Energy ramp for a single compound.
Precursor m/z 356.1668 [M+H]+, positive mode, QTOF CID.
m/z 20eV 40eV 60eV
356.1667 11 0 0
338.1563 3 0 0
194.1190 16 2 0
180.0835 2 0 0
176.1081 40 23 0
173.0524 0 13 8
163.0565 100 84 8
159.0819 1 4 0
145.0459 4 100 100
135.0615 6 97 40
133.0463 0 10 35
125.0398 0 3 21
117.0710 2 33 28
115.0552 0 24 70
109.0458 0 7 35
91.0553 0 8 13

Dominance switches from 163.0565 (C10H8FO+) to 145.0459 (C10H6F+) across the collision energy range.
fragments	163.0565 C10H8FO+, 145.0459 C10H6F+, 135.0615 C9H8F+, 133.0463 C9H6F+, 109.0458 C7H6F+
formula	C21H22FNO3
smiles	O=C(O)CCC(Cc1ccccc1)NC(=O)C1CC1c1cccc(F)c1
